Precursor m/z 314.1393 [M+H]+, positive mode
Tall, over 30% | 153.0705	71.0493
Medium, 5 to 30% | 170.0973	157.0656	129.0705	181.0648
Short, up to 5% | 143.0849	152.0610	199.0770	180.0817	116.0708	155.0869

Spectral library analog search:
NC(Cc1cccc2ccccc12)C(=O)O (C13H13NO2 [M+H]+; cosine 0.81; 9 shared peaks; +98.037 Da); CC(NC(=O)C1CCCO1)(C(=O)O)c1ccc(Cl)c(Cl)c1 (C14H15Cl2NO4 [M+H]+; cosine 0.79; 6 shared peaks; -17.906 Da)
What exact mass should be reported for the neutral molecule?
313.1314
Chemical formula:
C18H19NO4
Major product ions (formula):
181.0648 C13H9O+, 170.0973 C12H12N+, 153.0705 C12H9+, 129.0705 C10H9+, 71.0493 C4H7O+
Can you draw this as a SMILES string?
O=C(O)C(Cc1cccc2ccccc12)NC(=O)C1CCCO1
Putative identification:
3-(naphthalen-1-yl)-2-{[(2S)-oxolan-2-yl]formamido}propanoic acid
Which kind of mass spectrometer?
Bruker timsTOF Pro 2
CE:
40 eV
CCS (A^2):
166.8
